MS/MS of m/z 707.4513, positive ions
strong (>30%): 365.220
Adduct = [2M+Na]+
Neutral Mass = 342.2307
Formula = C21H30N2O2
Precursor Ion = C42H60N4NaO4+
Fragments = 365.220 C21H30N2NaO2+
Rdbe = 8
Name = N-benzyl-N-(2-methylprop-2-en-1-yl)-1-(2-methylpropanoyl)piperidine-4-carboxamide
Smiles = C=C(C)CN(Cc1ccccc1)C(=O)C1CCN(C(=O)C(C)C)CC1
Instrument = Bruker timsTOF Pro 2
Collision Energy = 60 eV
Ccs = 262.7
